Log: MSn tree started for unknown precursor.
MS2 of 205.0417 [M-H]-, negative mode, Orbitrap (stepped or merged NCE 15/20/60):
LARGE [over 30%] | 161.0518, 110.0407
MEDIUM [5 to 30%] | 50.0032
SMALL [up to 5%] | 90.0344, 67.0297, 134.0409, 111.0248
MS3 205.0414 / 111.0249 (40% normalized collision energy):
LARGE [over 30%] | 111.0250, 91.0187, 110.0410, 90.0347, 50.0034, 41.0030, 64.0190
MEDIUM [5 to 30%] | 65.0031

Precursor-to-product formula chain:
C10H6FN2O2-, minus C4H2N2O gives C6H4FO-
formula	C10H7FN2O2
smiles	O=C(O)c1cc(F)ccc1-n1ccnc1
name	5-fluoro-2-(1H-imidazol-1-yl)benzoic acid
